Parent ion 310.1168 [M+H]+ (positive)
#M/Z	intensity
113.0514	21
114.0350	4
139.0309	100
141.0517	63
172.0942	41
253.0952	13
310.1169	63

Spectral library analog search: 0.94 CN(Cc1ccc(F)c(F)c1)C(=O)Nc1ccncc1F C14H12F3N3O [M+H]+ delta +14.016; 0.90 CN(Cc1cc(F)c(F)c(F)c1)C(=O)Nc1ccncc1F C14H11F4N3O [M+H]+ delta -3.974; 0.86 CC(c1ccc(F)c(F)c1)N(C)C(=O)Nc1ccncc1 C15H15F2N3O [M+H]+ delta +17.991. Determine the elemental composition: C15H14F3N3O. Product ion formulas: 139.0309 C6H4FN2O+, 113.0514 C5H6FN2+. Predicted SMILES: CC(c1cc(F)ccc1F)N(C)C(=O)Nc1ccncc1F. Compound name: 1-[1-(2,5-difluorophenyl)ethyl]-3-(3-fluoropyridin-4-yl)-1-methylurea. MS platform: Bruker timsTOF Pro 2. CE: 20 eV. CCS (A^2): 169.6.
